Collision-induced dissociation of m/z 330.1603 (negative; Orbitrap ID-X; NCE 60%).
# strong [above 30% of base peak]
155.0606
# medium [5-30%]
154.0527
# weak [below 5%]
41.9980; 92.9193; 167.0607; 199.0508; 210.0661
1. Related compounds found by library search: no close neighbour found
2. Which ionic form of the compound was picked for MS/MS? [M-H]-
3. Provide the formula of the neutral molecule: C21H21N3O
4. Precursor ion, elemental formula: C21H20N3O-
5. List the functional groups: amide, benzene ring, pyridine
6. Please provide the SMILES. CCCc1ccc(C(=O)NCc2cccnc2-c2ccncc2)cc1
